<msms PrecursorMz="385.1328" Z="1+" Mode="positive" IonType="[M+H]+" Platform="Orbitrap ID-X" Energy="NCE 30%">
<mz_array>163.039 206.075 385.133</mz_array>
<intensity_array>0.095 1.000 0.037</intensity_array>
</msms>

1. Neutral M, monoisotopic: 384.1256
2. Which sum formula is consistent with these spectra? C19H20N4O3S
3. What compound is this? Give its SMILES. COC(=O)c1ccc(C(=O)NCCc2csc(-n3nc(C)cc3C)n2)cc1
